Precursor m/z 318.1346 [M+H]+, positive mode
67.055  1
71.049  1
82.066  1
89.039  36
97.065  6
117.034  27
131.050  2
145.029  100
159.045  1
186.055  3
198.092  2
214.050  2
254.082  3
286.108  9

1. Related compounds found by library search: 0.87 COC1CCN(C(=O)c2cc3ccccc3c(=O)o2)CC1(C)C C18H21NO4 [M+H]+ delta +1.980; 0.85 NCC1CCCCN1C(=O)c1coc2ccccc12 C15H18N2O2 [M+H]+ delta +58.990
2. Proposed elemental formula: C17H19NO5
3. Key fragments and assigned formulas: 286.108 C16H16NO4+, 145.029 C9H5O2+, 117.034 C8H5O+
4. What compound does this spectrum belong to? 3-[(2S,4R)-4-methoxy-2-(methoxymethyl)pyrrolidine-1-carbonyl]-1H-isochromen-1-one
5. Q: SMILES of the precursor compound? COCC1CC(OC)CN1C(=O)c1cc2ccccc2c(=O)o1
6. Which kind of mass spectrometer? Bruker timsTOF Pro 2
7. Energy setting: 40 eV
8. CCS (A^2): 172.0
